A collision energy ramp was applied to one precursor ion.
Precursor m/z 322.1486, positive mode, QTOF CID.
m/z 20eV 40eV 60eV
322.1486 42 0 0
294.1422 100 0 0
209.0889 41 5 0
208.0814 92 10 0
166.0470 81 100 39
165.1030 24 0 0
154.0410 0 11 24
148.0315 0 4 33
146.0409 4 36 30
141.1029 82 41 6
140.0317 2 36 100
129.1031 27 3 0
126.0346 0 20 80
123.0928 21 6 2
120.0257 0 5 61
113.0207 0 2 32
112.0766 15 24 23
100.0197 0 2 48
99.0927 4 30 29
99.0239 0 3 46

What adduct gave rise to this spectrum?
[M+H]+
Label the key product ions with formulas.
141.1029 C7H13N2O+, 129.1031 C6H13N2O+, 113.0207 C6H3F2+, 112.0766 C6H10NO+, 99.0927 C5H11N2+
Formula:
C15H17F2N5O
Give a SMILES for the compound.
CC(=O)N1CCN(Cc2cn(-c3c(F)cccc3F)nn2)CC1
Record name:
1-(4-{[1-(2,6-difluorophenyl)-1H-1,2,3-triazol-4-yl]methyl}piperazin-1-yl)ethan-1-one
